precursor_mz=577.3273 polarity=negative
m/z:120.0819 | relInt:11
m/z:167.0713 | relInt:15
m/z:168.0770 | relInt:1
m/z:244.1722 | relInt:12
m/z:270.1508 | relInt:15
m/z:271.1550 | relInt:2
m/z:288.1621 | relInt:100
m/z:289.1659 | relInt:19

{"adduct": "[2M-H]-", "formula": "C17H23NO3", "smiles": "CCc1cccc(NC(=O)CC2(C(=O)O)CCCCC2)c1", "instrument": "Bruker timsTOF Pro 2", "collision_energy": "stepped 20/40/60 eV", "ccs": "238.8"}
